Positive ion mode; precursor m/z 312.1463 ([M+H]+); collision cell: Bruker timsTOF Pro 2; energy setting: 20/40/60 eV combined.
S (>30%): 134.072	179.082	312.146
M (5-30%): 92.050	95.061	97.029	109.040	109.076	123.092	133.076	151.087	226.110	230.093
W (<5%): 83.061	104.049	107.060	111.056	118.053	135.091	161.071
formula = C16H17N5O2
smiles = c1nn(C)cc1C1OCCC1C(=O)Nc1n[nH]c2ccccc12
